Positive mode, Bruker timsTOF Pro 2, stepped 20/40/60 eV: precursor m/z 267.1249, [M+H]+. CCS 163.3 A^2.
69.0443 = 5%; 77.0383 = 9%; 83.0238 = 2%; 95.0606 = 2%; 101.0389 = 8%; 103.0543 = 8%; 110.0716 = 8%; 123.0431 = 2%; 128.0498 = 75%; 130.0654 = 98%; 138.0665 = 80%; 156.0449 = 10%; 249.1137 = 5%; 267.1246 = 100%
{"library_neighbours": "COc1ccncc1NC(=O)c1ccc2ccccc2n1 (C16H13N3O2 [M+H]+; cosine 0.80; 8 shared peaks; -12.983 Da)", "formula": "C15H14N4O", "fragments": "156.0449 C10H6NO+, 138.0665 C6H8N3O+, 130.0654 C9H8N+, 128.0498 C9H6N+, 77.0383 C6H5+", "groups": "amide, benzene ring, pyridine, pyrazole", "smiles": "Cc1cc(NC(=O)c2ccc3ccccc3n2)n(C)n1"}
